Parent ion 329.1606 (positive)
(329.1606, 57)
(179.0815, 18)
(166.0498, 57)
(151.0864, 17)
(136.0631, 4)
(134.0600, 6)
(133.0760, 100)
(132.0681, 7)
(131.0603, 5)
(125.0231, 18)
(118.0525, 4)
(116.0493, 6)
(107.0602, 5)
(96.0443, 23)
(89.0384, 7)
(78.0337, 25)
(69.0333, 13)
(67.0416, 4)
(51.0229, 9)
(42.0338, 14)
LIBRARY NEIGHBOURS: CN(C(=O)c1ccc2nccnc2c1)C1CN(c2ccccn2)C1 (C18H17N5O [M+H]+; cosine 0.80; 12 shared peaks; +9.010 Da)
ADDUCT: [M+H]+
CANDIDATE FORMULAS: C17H20N4O3 (-0.7 ppm), C9H22ClFN8O2 (-1.5 ppm), C11H21N8O2P (+2.5 ppm); 23 CHNOPSFCl formulas within 5 ppm
FORMULA: C17H20N4O3
FRAGMENTS: 179.0815 C9H11N2O2+; 166.0498 C8H8NO3+; 151.0864 C8H11N2O+; 133.0760 C8H9N2+; 96.0443 C5H6NO+; 78.0337 C5H4N+; 69.0333 C4H5O+; 42.0338 C2H4N+
RDBE: 10
SMILES: COc1cc(=O)n(C)cc1C(=O)N(C)C1CN(c2ccccn2)C1
INSTRUMENT: Orbitrap ID-X, MSn scans merged into one pseudo-MS2
COLLISION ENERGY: merged NCE 20/40/45/60
